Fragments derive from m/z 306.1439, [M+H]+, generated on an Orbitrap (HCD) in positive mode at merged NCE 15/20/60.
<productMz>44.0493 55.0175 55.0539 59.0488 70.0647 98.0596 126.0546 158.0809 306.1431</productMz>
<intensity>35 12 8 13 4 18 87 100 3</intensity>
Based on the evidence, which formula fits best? C15H19N3O4
How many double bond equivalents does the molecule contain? 8
Structure, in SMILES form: COCCNC(=O)CCc1nc(-c2ccc(OC)cc2)no1
